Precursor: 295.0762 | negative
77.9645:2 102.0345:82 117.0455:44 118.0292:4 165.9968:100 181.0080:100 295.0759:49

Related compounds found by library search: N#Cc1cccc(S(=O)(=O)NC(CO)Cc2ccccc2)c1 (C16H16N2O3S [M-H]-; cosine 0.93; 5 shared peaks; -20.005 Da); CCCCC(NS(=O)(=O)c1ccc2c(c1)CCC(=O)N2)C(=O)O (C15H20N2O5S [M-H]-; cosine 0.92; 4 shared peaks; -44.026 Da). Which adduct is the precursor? [M-H]-. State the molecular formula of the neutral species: C13H16N2O4S. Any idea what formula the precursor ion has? C13H15N2O4S-. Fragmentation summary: 181.0080 C7H5N2O2S-; 165.9968 C7H4NO2S-; 102.0345 C7H4N-. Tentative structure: CC(C)CC(NS(=O)(=O)c1cccc(C#N)c1)C(=O)O. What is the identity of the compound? 2-(3-cyanobenzenesulfonamido)-4-methylpentanoic acid. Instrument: Bruker timsTOF Pro 2. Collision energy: 20/40/60 eV combined. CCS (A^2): 164.4.
